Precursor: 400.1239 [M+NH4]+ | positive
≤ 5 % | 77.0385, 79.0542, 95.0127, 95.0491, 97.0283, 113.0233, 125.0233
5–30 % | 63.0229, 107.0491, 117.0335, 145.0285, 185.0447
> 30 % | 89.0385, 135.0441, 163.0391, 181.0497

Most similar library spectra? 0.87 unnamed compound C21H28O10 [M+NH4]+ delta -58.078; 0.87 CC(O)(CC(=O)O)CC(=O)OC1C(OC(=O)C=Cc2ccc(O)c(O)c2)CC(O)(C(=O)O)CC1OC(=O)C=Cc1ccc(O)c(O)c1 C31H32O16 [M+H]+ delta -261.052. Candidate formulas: C17H18O10 (+0.2 ppm), C12H25Cl2FN2O4S (+1.2 ppm), C14H16ClFN8S (+2.5 ppm); 86 CHNOPSFCl formulas within 5 ppm. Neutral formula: C17H18O10. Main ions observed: 181.0497 C9H9O4+; 163.0391 C9H7O3+; 89.0385 C7H5+. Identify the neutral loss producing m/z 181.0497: C8H13NO6. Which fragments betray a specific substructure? 163.0391 = caffeoyl acylium, 77.0385 = phenyl. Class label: Hydroxycinnamic acids and derivatives. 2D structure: C(=O)(C=Cc1ccc(O)c(O)c1)OC1C(O)C=C(C(=O)O)OC1C(O)CO. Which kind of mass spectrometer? Orbitrap ID-X, MSn scans merged into one pseudo-MS2. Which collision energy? NCE 15/20/40/60 merged.
